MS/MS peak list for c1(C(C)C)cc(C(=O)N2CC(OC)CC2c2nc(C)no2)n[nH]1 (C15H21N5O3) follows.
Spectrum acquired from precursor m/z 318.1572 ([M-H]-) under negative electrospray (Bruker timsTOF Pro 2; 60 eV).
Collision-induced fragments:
93.0453 <0.074> [C5H5N2-]  105.0456 <0.125> [C6H5N2-]  107.0616 <0.044> [C6H7N2-]  109.0396 <0.137> [C5H5N2O-]  109.0766 <1.000> [C6H9N2-]
118.0401 <0.086> [C6H4N3-]  119.0472 <0.071>  119.0504 <0.073>  123.0567 <0.166> [C6H7N2O-]  131.0484 <0.352>
134.0716 <0.126> [C7H8N3-]  137.0712 <0.238> [C7H9N2O-]  174.1014 <0.083>  176.0797 <0.080>
